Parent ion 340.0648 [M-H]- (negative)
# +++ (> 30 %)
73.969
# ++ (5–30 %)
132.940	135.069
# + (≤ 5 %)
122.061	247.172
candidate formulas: C11H10ClF2N9 (+1.5 ppm), C13H16ClN5O2S (+2.2 ppm), C8H17Cl2N9S (+4.7 ppm), C14H15NO9 (-7.6 ppm), C18H16ClN3S (-9.6 ppm); 90 CHNOPSFCl formulas within 10 ppm
formula: C13H16ClN5O2S
smiles: CN(Cc1nnc2n1CCCCC2)C(=O)c1snc(O)c1Cl
instrument: Bruker timsTOF Pro 2
collision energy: 60 eV
ccs: 186.8
